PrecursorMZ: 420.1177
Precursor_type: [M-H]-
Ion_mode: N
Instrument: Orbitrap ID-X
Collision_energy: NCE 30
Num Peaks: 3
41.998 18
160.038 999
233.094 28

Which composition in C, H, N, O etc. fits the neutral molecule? C20H18F3N3O4
Total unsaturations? 12
Q: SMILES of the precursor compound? O=C(NCC1CC(=O)N(c2ccc3c(c2)OCO3)C1)Nc1cccc(C(F)(F)F)c1
